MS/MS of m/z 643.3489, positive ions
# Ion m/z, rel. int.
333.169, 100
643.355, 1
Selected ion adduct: [2M+Na]+
Which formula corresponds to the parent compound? C18H22N4O
Major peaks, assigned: 333.169 C18H22N4NaO+
Instrument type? Bruker timsTOF Pro 2
Energy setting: stepped 20/40/60 eV
CCS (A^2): 243.5
